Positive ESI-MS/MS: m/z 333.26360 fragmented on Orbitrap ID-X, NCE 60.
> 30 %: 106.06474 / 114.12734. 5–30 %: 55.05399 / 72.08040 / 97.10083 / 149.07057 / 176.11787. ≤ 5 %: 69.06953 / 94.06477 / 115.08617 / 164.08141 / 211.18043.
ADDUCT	[M+H]+
FRAGMENTS	176.11787 C10H14N3+; 149.07057 C8H9N2O+; 114.12734 C7H16N+; 106.06474 C7H8N+; 55.05399 C4H7+
FORMULA	C19H32N4O
GROUPS	tertiary amine; urea; pyridine; piperidine
SMILES	CC1CC(C)CN(C(C)(C)CNC(=O)NCCc2ccccn2)C1
